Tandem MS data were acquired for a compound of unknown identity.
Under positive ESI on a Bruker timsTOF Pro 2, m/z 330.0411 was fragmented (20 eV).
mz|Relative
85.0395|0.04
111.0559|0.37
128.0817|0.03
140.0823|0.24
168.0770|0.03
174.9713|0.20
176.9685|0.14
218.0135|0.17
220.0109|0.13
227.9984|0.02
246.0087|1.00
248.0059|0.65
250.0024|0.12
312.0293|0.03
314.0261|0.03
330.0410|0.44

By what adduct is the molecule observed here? [M+H]+
MolecularFormula: C13H13Cl2N3O3
What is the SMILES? Cc1noc(C(C)NC(=O)COc2cc(Cl)ccc2Cl)n1
Annotated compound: 2-(2,5-dichlorophenoxy)-N-[1-(3-methyl-1,2,4-oxadiazol-5-yl)ethyl]acetamide
